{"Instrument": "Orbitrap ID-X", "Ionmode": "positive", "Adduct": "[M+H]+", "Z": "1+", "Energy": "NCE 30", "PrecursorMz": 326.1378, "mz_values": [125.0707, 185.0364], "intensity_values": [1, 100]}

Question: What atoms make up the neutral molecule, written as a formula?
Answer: C14H20ClN5O2
Question: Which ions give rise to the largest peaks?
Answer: 185.0364 C9H10ClO2+
Question: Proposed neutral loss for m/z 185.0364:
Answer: C5H11N5
Question: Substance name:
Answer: 1-butyl-N-(3-chloro-4,5-dimethoxybenzyl)-1H-tetrazol-5-amine
Question: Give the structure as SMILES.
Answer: CCCCn1nnnc1NCc1cc(Cl)c(OC)c(OC)c1
